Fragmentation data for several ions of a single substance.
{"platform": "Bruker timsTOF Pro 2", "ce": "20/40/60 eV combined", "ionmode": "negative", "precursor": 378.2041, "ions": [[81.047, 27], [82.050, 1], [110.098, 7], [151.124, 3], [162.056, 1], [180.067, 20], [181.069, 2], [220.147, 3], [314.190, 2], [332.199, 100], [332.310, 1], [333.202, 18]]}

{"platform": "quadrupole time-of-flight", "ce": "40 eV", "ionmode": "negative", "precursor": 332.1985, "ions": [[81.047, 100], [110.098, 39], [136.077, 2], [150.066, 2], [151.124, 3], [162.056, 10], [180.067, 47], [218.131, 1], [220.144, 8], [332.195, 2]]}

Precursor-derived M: 333.2059 from 378.2041 as [M+HCOO]-; 333.2058 from 332.1985 as [M-H]-.
Formula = C18H27N3O3
Fragments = from the [M+HCOO]- precursor, 332.199 C18H26N3O3-; 180.067 C9H10NO3-; 151.124 C9H15N2-; 110.098 C7H12N-; 81.047 C4H5N2-
Smiles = CCC(CC)n1nc(C)cc1C(=O)NC1CC2CC(C(=O)O)CC21
